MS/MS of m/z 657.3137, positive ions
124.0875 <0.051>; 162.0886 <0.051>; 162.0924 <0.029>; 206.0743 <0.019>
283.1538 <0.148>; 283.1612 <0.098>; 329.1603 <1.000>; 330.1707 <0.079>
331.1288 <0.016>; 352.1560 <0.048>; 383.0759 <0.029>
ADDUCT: [2M+H]+
FORMULA: C17H20N4O3
GROUPS: carboxylic acid; tertiary amine; benzene ring
SMILES: O=C(O)C1c2ccccc2OCCN1Cc1nnc2n1CCCC2
INSTRUMENT: Bruker timsTOF Pro 2
COLLISION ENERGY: 40 eV
CCS: 246.8
